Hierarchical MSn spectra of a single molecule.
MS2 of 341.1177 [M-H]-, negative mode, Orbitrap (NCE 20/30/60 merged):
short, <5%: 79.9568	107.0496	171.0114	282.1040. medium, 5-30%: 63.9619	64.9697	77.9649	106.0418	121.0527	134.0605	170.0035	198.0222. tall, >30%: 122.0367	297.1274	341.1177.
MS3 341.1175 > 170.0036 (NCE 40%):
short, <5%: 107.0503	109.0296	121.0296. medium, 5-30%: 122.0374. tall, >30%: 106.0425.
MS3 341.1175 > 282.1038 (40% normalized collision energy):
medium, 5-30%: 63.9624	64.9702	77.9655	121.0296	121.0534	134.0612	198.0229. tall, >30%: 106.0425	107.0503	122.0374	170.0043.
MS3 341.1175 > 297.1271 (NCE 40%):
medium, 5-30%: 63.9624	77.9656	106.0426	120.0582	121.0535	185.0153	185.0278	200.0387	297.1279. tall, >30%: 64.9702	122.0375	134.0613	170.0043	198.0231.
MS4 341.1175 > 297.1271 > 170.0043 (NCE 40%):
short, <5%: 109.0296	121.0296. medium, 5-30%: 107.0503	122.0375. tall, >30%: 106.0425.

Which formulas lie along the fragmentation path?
C15H21N2O5S- -(C8H15N2O2)-> C7H6O3S-
C15H21N2O5S- -(C2H3O2)-> C13H18N2O3S-
C15H21N2O5S- -(CO2)-> C14H21N2O3S- -(C7H15N2)-> C7H6O3S-
{"formula": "C15H22N2O5S", "smiles": "COc1ccc(S(=O)(=O)N2CCCN(CC(=O)O)CC2)cc1C"}
